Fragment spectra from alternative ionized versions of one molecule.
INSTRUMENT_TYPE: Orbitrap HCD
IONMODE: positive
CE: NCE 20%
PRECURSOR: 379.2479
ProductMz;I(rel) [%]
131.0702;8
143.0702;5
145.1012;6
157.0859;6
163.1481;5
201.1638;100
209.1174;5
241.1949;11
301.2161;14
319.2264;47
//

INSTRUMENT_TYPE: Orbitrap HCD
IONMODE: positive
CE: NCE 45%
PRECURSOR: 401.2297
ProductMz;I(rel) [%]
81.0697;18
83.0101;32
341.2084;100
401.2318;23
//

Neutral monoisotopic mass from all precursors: 378.2406 from 379.2479 as [M+H]+; 378.2405 from 401.2297 as [M+Na]+.
Molecular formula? C22H34O5. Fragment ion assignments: from the [M+H]+ precursor, 319.2264 C20H31O3+, 301.2161 C20H29O2+, 241.1949 C18H25+, 201.1638 C15H21+, 131.0702 C6H11O3+. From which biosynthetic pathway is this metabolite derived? Terpenoids > Diterpenoids. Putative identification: 17-Acetoxygrindelic acid. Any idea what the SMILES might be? C(=O)(O)CC1(C)CCC2(O1)C(COC(C)=O)=CCC1C(C)(C)CCCC12C.
